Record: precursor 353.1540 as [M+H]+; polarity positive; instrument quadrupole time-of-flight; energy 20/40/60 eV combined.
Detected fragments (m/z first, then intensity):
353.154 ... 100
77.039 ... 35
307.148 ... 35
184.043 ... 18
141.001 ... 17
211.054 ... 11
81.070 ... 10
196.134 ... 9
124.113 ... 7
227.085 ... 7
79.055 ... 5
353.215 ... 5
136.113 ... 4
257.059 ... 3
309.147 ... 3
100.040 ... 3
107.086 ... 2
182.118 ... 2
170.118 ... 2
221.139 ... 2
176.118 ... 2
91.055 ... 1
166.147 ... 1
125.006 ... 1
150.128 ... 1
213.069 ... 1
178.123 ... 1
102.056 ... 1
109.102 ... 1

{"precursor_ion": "C17H25N2O4S+", "fragments": "307.148 C16H23N2O2S+, 227.085 C10H15N2O2S+, 196.134 C11H18NO2+, 184.043 C8H10NO2S+, 141.001 C6H5O2S+, 124.113 C8H14N+, 81.070 C6H9+, 77.039 C6H5+", "formula": "C17H24N2O4S", "groups": "carboxylic acid, tertiary amine, sulfonamide, benzene ring, pyrrolidine", "smiles": "O=C(O)C1CC2CCCCC2N1CCNS(=O)(=O)c1ccccc1", "name": "1-(2-benzenesulfonamidoethyl)-octahydro-1H-indole-2-carboxylic acid"}
